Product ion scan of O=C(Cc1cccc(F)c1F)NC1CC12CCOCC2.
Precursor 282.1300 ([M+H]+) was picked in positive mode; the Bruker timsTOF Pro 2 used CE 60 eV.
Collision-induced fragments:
<127.036, 100> = C7H5F2+; <77.040, 13>; <101.020, 11>; <107.030, 10>; <79.055, 6>; <111.082, 6> = C7H11O+; <91.054, 5> = C7H7+; <81.071, 4> = C6H9+; <110.097, 2> = C7H12N+
Collision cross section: 158.8
